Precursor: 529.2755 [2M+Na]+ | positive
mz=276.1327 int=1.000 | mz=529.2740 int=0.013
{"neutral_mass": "253.1426", "formula": "C12H19N3O3", "instrument": "Bruker timsTOF Pro 2", "collision_energy": "20/40/60 eV combined", "ccs": "237.2"}
